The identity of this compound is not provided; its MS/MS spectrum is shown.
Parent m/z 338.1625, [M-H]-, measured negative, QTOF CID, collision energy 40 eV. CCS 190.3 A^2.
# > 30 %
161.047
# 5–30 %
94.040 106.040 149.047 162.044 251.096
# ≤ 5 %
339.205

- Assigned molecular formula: C18H21N5O2
- Annotation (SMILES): Cc1noc2ncnc(NCC(c3ccccc3)N3CCOCC3)c12
